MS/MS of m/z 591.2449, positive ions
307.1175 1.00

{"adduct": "[2M+Na]+", "formula": "C15H16N4O2", "precursor_ion": "C30H32N8NaO4+", "fragments": "307.1175 C15H16N4NaO2+", "rdbe": "10", "instrument": "Bruker timsTOF Pro 2", "collision_energy": "20/40/60 eV combined", "ccs": "220.0"}
